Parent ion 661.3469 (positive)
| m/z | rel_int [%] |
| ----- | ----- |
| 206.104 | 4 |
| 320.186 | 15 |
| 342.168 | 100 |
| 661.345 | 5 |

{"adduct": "[2M+Na]+", "formula": "C18H25NO4", "precursor_ion": "C36H50N2NaO8+", "instrument": "Bruker timsTOF Pro 2", "collision_energy": "20 eV", "ccs": "253.0"}
